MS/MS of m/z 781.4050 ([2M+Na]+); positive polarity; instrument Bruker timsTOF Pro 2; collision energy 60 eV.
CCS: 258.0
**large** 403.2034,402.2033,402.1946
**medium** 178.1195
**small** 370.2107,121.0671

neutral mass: 379.2071
formula: C20H27F2N3O2
smiles: C1(OC2CCCN(C(=O)NC3CCN(c4c(F)cccc4F)C3)C2)CCC1
name: 3-cyclobutoxy-N-[1-(2,6-difluorophenyl)pyrrolidin-3-yl]piperidine-1-carboxamide
